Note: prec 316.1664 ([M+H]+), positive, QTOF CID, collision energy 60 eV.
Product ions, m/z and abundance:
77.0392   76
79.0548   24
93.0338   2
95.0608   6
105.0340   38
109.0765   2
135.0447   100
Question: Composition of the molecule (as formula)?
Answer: C17H21N3O3
Question: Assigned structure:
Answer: Cn1cc(C2OCCCC2NCc2cccc3c2OCO3)cn1
